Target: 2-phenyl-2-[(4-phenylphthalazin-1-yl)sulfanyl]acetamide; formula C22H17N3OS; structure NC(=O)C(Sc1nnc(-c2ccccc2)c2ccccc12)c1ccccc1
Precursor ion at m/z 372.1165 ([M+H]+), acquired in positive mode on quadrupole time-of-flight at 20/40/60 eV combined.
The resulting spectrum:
#M/Z	INTENSITY
372.1177	51
355.0909	1000
327.0956	367
294.1156	150
293.1074	73
249.0485	106
237.0490	27
224.0532	30
205.0765	137
146.0063	26
134.0606	52
121.0110	230
106.0653	341
79.0548	90
77.0393	73
Ion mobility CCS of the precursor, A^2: 189.3
